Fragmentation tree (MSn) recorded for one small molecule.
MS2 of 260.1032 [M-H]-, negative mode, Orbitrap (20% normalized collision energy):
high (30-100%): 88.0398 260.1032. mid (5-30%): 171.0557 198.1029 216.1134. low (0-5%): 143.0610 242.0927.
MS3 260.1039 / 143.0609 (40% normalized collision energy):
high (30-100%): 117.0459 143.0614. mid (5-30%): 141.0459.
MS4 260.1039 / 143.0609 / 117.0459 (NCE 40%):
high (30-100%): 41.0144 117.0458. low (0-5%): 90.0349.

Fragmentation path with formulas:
C13H14N3O3-, minus C4H7NO3 gives C9H7N2-, minus C2H2 gives C7H5N2-
{"formula": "C13H15N3O3", "smiles": "CC(NC(=O)CCc1nc2ccccc2[nH]1)C(=O)O"}
